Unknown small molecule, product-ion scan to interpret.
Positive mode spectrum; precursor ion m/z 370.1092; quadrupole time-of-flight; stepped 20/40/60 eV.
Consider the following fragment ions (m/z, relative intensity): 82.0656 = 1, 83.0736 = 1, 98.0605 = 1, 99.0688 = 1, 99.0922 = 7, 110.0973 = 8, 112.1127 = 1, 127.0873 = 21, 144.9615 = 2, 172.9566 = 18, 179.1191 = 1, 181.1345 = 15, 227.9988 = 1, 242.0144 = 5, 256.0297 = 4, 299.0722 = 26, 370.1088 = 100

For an [M+H]+ ion, the uncharged species has mass 370.1092 - 1.0073 = 369.1019 Da.
Searched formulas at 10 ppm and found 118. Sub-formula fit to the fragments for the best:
C9H20F4N5O2PS +2.1 ppm, 82%
C17H21Cl2N3O2 +2.3 ppm, 100%
C16H21ClN3O3P +2.8 ppm, 100%
Candidate C17H21Cl2N3O2 preferred (+2.3 ppm, RDBE 8); candidates such as C16H21ClN3O3P achieve the same coverage only with more heteroatom kinds.
Explaining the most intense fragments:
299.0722 C14H17Cl2N2O+, loss of C3H5NO
181.1345 C10H17N2O+, loss of C7H5Cl2NO
172.9566 C7H3Cl2O+, loss of C10H19N3O
127.0873 C6H11N2O+, loss of C11H11Cl2NO
110.0973 C7H12N+, loss of C10H10Cl2N2O2
Assigned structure N(C(=O)c1cc(Cl)ccc1Cl)C1CCN(C2CCN(C)C2=O)CC1; molecular formula C17H21Cl2N3O2.
